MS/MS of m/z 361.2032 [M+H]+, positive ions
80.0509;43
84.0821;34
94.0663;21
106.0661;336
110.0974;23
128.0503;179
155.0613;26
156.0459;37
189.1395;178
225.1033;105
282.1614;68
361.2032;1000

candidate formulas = C15H30F2O7 (-0.1 ppm), C19H25FN4O2 (-0.6 ppm), C22H24N4O (+2.5 ppm), C16H31F3O3S (+3.7 ppm), C12H30F2N6S2 (+4.9 ppm); 49 CHNOPSFCl formulas within 10 ppm
formula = C22H24N4O
precursor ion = C22H25N4O+
fragments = 282.1614 C17H20N3O+; 225.1033 C14H13N2O+; 189.1395 C12H17N2+; 128.0503 C9H6N+; 106.0661 C7H8N+
diagnostic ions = 84.0821 = tetrahydropyridinium (piperidine type)
smiles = c12ccccc1c(C(=O)NC1CCN(C(C)c3ccncc3)CC1)ncc2
name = N-{1-[1-(pyridin-4-yl)ethyl]piperidin-4-yl}isoquinoline-1-carboxamide
instrument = Bruker timsTOF Pro 2
collision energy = 20/40/60 eV combined
ccs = 188.5
